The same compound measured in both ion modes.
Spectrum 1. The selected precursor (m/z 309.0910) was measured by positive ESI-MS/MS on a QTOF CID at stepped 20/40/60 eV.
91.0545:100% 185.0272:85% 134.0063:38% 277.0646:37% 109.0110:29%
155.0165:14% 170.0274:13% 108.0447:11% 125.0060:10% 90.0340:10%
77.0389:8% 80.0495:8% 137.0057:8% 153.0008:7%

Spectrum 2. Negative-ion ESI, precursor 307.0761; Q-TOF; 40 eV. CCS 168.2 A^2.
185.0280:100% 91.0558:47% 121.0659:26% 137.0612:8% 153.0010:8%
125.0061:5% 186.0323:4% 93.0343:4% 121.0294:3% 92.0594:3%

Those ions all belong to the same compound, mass 308.0837 from 309.0910 as [M+H]+; 308.0834 from 307.0761 as [M-H]-.
Formula	C14H16N2O4S
Fragments	from the [M+H]+ precursor, 277.0646 C13H13N2O3S+; 185.0272 C8H9O3S+; 155.0165 C7H7O2S+; 109.0110 C6H5S+; 91.0545 C7H7+
Smiles	C1CC1c1conc1NS(=O)(=O)c1ccccc1COC
